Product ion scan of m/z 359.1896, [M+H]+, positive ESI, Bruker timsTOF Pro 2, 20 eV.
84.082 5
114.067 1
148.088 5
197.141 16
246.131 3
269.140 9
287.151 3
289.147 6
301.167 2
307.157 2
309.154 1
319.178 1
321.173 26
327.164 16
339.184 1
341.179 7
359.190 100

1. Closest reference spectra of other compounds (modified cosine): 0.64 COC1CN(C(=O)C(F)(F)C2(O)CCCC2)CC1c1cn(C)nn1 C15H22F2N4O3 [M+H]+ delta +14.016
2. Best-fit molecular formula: C16H24F2N4O3
3. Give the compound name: 2,2-difluoro-2-(1-hydroxycyclopentyl)-1-{2-[3-(methoxymethyl)-1H-1,2,4-triazol-5-yl]piperidin-1-yl}ethan-1-one
4. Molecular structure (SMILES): COCc1n[nH]c(C2CCCCN2C(=O)C(F)(F)C2(O)CCCC2)n1
